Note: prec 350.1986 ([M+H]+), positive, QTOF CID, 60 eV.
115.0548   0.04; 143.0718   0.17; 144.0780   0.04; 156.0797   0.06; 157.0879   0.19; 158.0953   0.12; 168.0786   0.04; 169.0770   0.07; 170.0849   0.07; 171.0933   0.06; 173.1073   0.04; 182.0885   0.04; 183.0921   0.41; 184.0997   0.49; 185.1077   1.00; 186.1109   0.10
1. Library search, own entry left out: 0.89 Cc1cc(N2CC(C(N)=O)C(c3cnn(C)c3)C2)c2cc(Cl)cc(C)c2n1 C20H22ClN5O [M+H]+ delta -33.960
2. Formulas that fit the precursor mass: C16H31NO5S (-2.8 ppm), C20H23N5O (+3.0 ppm), C16H28FNO6 (+3.6 ppm), C12H27N7O3S (+4.9 ppm), C14H28FN5O2S (-9.9 ppm); 28 CHNOPSFCl formulas within 10 ppm
3. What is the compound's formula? C20H23N5O
4. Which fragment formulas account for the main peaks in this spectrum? 185.1077 C12H13N2+, 184.0997 C12H12N2+, 183.0921 C12H11N2+
5. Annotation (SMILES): Cc1nc2ccccc2c(N2CC(C(N)=O)C(c3cnn(C)c3)C2)c1C
